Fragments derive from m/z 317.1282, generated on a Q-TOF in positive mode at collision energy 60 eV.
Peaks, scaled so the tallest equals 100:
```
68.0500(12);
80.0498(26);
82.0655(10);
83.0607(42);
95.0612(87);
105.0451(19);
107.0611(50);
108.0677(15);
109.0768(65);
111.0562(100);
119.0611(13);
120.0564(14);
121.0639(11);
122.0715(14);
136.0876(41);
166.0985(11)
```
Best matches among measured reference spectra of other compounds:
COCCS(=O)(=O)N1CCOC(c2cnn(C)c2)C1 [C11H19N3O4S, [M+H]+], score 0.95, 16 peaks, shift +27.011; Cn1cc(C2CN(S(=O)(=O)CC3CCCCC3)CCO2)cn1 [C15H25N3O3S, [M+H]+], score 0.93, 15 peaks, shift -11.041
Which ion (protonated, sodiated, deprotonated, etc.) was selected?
[M+H]+
Monoisotopic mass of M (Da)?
316.1205
Which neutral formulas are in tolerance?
C12H20N4O4S (+1.3 ppm), C11H23F2N2O2PS (+7.4 ppm), C16H12N8 (+7.7 ppm); 54 CHNOPSFCl formulas within 10 ppm
Molecular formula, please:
C12H20N4O4S
Formula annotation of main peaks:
111.0562 C5H7N2O+; 109.0768 C6H9N2+; 107.0611 C6H7N2+; 95.0612 C5H7N2+; 83.0607 C4H7N2+
What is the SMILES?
Cn1cc(C2CN(S(=O)(=O)N3CCOCC3)CCO2)cn1
